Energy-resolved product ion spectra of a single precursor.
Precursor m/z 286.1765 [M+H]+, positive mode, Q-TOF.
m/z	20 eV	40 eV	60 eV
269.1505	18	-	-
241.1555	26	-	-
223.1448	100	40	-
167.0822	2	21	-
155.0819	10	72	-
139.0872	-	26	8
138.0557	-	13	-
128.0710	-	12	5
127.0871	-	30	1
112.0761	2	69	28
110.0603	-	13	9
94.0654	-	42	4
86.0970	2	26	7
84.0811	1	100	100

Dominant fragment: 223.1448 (C12H19N2O2+) at low energy, 84.0811 (C5H10N+) at high energy.
FORMULA	C13H23N3O4
SMILES	CCC(C)C(NC(=O)C1CCCN(C(N)=O)C1)C(=O)O
